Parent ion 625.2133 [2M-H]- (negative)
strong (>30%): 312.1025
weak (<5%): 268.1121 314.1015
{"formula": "C13H19N3O4S", "fragments": "312.1025 C13H18N3O4S-; 268.1121 C12H18N3O2S-", "smiles": "CC1CN(S(=O)(=O)c2ccc(N(C)C)nc2)CC1C(=O)O", "instrument": "Bruker timsTOF Pro 2", "collision_energy": "20 eV", "ccs": "242.1"}
